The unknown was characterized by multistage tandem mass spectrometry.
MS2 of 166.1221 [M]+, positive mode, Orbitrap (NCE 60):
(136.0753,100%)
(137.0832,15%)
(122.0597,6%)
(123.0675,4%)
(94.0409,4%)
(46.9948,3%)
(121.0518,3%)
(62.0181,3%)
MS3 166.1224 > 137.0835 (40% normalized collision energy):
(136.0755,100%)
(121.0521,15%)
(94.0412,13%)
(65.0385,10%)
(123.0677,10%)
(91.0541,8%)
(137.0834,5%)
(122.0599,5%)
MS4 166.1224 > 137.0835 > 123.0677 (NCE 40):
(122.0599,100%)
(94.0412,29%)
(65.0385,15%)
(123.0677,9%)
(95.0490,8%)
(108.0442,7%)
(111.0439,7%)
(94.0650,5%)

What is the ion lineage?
C10H16NO+ -(C2H5)-> C8H11NO+ -(CH2)-> C7H9NO+
Formula: C10H16NO+
Smiles: CC[N+](C)(C)c1cccc(O)c1
Name: edrophonium
